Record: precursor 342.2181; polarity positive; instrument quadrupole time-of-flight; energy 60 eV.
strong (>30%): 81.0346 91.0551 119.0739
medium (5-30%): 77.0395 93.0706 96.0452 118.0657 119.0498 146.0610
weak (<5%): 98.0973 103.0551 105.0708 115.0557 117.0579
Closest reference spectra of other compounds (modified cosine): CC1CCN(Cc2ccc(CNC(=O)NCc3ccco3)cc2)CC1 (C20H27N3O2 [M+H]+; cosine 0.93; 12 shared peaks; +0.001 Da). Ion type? [M+H]+. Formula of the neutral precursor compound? C20H27N3O2. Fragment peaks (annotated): 146.0610 C9H8NO+, 119.0739 C8H9N+, 119.0498 C8H7O+, 118.0657 C8H8N+, 96.0452 C5H6NO+, 93.0706 C7H9+, 91.0551 C7H7+, 81.0346 C5H5O+. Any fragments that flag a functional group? 91.0551 = benzyl/tropylium, 77.0395 = phenyl. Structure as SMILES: CC1CCCN(Cc2ccc(CNC(=O)NCc3ccco3)cc2)C1. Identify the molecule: 3-[(furan-2-yl)methyl]-1-({4-[(3-methylpiperidin-1-yl)methyl]phenyl}methyl)urea.
